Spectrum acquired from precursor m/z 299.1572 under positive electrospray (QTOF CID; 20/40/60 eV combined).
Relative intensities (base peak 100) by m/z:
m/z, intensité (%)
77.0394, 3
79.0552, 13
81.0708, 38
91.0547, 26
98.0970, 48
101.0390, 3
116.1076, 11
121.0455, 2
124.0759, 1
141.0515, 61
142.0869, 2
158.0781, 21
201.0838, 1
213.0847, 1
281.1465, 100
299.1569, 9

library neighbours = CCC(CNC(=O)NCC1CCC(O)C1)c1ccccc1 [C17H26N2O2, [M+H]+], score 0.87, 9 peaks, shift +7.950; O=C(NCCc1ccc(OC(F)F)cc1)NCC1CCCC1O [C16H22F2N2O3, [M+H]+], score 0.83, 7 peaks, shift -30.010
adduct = [M+H]+
candidate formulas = C15H20F2N2O2 (+2.1 ppm), C15H23FN2OS (-5.3 ppm), C11H27N2O3PS (+6.5 ppm), C12H24F2N2O2S (-9.2 ppm); 25 CHNOPSFCl formulas within 10 ppm
formula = C15H20F2N2O2
smiles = O=C(NCc1ccc(C(F)F)cc1)NCC1CCC(O)C1
